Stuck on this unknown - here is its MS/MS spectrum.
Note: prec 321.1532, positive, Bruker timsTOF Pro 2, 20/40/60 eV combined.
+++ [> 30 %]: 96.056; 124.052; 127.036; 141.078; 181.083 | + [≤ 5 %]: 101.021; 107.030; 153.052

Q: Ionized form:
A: [M+H]+
Q: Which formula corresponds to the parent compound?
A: C16H18F2N4O
Q: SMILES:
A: c1(F)ccc(C2(NC(=O)CCc3nnc[nH]3)CCCC2)c(F)c1
